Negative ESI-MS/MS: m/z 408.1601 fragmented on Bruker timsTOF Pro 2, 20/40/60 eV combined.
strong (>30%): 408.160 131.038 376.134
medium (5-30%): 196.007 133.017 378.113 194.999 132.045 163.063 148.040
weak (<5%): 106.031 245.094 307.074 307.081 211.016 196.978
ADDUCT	[M-H]-
FORMULA	C19H27N3O5S
SMILES	COc1ccc(S(=O)(=O)N2CCCCC2C(=O)N2CCCC2)cc1NC(C)=O
NAME	N-(2-methoxy-5-{[2-(pyrrolidine-1-carbonyl)piperidin-1-yl]sulfonyl}phenyl)acetamide
